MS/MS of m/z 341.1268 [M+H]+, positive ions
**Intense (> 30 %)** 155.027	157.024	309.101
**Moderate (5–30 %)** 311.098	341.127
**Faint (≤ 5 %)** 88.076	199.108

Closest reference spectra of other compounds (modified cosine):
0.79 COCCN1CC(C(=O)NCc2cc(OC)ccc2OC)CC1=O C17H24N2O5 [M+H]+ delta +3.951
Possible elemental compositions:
C16H21ClN2O4 (+1.6 ppm), C7H17F5N8S (-6.4 ppm), C17H16N4O4 (+7.0 ppm); 70 CHNOPSFCl formulas within 10 ppm
Q: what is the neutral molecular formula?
C16H21ClN2O4
Precursor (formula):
C16H22ClN2O4+
Assign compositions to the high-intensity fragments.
309.101 C15H18ClN2O3+; 199.108 C9H15N2O3+; 155.027 C8H8ClO+; 88.076 C4H10NO+
Neutral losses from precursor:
CH4O (methanol) to 309.101
Rings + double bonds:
7
Q: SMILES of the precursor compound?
c1(CNC(=O)C2CC(=O)N(CCOC)C2)ccc(OC)c(Cl)c1
Which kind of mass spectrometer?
Bruker timsTOF Pro 2
CE:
20 eV
CCS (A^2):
178.4
